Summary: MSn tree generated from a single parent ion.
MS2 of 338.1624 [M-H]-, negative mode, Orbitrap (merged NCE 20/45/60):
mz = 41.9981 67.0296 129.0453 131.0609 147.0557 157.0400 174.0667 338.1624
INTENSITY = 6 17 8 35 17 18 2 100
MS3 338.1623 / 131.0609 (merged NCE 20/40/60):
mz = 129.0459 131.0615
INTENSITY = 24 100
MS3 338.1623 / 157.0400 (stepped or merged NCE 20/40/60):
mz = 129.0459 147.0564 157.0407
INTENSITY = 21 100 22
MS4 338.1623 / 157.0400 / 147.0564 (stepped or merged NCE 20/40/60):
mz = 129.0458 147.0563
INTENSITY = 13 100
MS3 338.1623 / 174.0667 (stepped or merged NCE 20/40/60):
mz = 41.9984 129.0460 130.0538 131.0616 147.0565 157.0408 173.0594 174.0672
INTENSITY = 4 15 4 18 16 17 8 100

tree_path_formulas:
C18H20N5O2-, minus C10H13N3O2 gives C8H7N2-
C18H20N5O2-, minus C9H15N3O gives C9H5N2O-
C18H20N5O2-, minus C9H12N2O gives C9H8N3O-
{"formula": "C18H21N5O2", "smiles": "O=C(Cc1c[nH]c2cccnc12)NC1CC(Cn2cccn2)CC1O"}
